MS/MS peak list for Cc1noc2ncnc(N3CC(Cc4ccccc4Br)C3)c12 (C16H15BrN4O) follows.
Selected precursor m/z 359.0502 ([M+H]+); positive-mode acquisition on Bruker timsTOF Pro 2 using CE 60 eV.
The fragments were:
82.0291 407
90.0465 365 C7H6+
93.0451 347
107.0244 999
109.0401 420
115.0549 464 C9H7+
128.0625 256 C10H8+
129.0703 604 C10H9+
136.0511 268 C6H6N3O+
163.0623 648 C7H7N4O+
168.9651 432 C7H6Br+
Ion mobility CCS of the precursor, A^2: 171.7
